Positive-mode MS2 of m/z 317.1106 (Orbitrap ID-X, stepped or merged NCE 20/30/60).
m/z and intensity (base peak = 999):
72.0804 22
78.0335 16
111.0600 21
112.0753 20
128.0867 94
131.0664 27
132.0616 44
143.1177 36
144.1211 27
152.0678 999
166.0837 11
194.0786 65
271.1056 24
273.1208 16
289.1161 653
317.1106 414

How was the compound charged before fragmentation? [M+H]+
Possible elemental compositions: C14H15F3N2O3 (-0.5 ppm), C19H18ClFO (+1.0 ppm), C8H16F3N6O2P (+2.8 ppm); 33 CHNOPSFCl formulas within 5 ppm
Formula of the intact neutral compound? C14H15F3N2O3
Note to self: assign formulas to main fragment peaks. 289.1161 C13H16F3N2O2+; 194.0786 C8H11F3NO+; 152.0678 C6H9F3N+; 132.0616 C6H8F2N+; 128.0867 C7H11FN+
Which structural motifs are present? carboxylic acid, amide, pyridine, pyrrolidine, trifluoromethyl
Tentative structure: CC1(C)C(C(F)(F)F)CCN1C(=O)c1ccnc(C(=O)O)c1
